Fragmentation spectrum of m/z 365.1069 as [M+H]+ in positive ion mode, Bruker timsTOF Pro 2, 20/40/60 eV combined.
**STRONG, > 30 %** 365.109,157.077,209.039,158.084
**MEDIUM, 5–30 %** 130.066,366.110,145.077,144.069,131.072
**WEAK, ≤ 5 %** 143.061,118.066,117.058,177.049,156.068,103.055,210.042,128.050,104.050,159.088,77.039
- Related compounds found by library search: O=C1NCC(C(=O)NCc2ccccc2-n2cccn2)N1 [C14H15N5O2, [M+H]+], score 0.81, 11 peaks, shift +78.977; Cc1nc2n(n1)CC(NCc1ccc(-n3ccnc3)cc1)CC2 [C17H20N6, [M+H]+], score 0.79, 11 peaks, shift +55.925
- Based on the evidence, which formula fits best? C19H16N4O2S
- Which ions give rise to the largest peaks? 177.049 C9H9N2S+; 157.077 C10H9N2+; 145.077 C9H9N2+; 144.069 C9H8N2+; 143.061 C9H7N2+
- Which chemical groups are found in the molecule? aniline nitrogen, sulfonamide, benzene ring, pyrazole
- What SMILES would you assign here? O=S(=O)(Nc1ccc(-c2ccc[nH]2)cc1)c1cnn(-c2ccccc2)c1
